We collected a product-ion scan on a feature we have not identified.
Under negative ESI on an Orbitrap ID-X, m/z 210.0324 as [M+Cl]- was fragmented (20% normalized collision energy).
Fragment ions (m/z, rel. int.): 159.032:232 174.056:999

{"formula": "C10H9NO2", "name": "4-methoxy-2h-isoquinolin-1-one", "smiles": "COc1c[nH]c(=O)c2ccccc12"}
